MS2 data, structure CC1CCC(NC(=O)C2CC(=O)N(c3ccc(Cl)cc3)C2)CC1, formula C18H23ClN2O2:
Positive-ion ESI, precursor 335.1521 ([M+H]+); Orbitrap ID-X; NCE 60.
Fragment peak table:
dominant, >30%	140.0258
intermediate, 5-30%	55.0539 / 100.0389
minor, <5%	72.0440 / 97.1006
